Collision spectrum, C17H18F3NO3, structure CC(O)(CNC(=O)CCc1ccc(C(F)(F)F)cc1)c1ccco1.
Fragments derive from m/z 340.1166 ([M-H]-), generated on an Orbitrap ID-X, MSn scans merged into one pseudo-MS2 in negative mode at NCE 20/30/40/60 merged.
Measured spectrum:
272.0900(1.000) [C13H13F3NO2-];
199.0375(0.196) [C10H6F3O-];
171.0428(0.158) [C9H6F3-];
145.0271(0.124) [C7H4F3-];
72.0454(0.110) [C3H6NO-];
70.0298(0.087) [C3H4NO-];
179.0315(0.085) [C10H5F2O-];
151.0364(0.073) [C9H5F2-];
213.0531(0.062) [C11H8F3O-];
41.9983(0.062) [CNO-];
98.0248(0.061) [C4H4NO2-];
340.1160(0.060) [C17H17F3NO3-];
159.0427(0.053) [C8H6F3-];
153.0522(0.050) [C9H7F2-];
254.0797(0.044) [C13H11F3NO-];
230.0796(0.043) [C11H11F3NO-]
